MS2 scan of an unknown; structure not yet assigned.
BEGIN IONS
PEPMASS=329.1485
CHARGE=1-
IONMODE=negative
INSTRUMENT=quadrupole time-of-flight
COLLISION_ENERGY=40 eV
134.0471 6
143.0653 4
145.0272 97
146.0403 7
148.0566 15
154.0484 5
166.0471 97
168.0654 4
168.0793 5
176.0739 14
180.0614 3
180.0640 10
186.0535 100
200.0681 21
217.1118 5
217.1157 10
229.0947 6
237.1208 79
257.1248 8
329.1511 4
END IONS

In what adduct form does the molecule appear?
[M-H]-
Main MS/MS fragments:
257.1248 C13H16F3N2-, 237.1208 C13H15F2N2-, 200.0681 C10H9F3N-, 186.0535 C9H7F3N-, 166.0471 C9H6F2N-, 148.0566 C9H7FN-, 146.0403 C9H5FN-, 145.0272 C7H4F3-
Product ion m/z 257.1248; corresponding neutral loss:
C3H4O2
Which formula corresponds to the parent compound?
C16H21F3N2O2
In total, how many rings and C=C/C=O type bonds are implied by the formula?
6
Predicted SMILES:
O=C(O)CCN1CCCN(Cc2ccc(C(F)(F)F)cc2)CC1
Can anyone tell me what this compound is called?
3-(4-{[4-(trifluoromethyl)phenyl]methyl}-1,4-diazepan-1-yl)propanoic acid
